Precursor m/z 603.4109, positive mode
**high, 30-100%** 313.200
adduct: [2M+Na]+
formula: C16H26N4O
fragments: 313.200 C16H26N4NaO+
instrument: Bruker timsTOF Pro 2
collision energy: 60 eV
ccs: 273.3
